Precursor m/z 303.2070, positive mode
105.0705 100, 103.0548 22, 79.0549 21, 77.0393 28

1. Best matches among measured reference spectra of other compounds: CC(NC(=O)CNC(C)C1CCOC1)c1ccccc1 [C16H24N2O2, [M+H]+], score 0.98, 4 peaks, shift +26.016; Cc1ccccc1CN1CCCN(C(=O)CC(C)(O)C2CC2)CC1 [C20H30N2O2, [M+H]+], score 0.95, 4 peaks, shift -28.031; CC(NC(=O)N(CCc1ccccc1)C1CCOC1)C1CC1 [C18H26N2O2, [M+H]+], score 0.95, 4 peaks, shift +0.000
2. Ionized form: [M+H]+
3. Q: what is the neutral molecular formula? C18H26N2O2
4. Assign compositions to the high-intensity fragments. 105.0705 C8H9+, 103.0548 C8H7+, 77.0393 C6H5+
5. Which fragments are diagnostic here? 77.0393 = phenyl
6. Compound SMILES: Cc1ccccc1CN1CCCN(C(=O)C2CCOC2)CC1
7. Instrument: Bruker timsTOF Pro 2
8. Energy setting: 60 eV
9. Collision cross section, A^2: 170.0
